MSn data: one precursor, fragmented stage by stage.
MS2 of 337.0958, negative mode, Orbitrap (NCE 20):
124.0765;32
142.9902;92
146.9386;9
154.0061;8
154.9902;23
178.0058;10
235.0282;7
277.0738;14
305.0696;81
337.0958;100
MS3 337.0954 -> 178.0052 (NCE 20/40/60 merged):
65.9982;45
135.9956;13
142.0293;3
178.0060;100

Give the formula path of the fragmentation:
C16H18ClN2O4- -(C7H13NO3)-> C9H5ClNO-
ADDUCT	[M-H]-
FORMULA	C16H19ClN2O4
SMILES	COC(=O)C1=NN(C(=O)c2cccc(Cl)c2)C(O)(C(C)(C)C)C1
